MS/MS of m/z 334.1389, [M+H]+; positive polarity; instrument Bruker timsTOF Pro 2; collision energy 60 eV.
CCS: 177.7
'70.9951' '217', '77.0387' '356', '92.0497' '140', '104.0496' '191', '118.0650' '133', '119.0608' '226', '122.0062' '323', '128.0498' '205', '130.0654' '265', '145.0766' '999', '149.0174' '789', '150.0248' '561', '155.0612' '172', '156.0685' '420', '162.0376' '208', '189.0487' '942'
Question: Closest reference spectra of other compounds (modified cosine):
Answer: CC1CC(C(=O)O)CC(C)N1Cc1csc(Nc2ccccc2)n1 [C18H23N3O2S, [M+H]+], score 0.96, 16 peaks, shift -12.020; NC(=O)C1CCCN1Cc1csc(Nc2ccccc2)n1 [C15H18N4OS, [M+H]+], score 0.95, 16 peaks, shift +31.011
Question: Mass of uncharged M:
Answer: 333.1311
Question: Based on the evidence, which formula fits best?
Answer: C17H20FN3OS
Question: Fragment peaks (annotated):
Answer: 122.0062 C6H4NS+, 104.0496 C7H6N+, 77.0387 C6H5+
Question: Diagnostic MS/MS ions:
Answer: 77.0387 = phenyl
Question: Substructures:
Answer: alcohol, tertiary amine, aniline nitrogen, benzene ring, piperidine, thiazole
Question: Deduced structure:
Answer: OCC12CN(Cc3csc(Nc4ccccc4)n3)CC(F)(C1)C2
